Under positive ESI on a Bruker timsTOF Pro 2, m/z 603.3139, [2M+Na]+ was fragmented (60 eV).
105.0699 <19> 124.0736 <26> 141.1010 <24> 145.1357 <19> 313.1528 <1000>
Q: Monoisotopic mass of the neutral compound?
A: 290.1630
Q: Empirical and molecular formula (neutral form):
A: C16H22N2O3
Q: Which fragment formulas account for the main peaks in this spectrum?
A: 313.1528 C16H22N2NaO3+
Q: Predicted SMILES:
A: O=C(NCC1CCCO1)NCC1Cc2ccccc2CO1
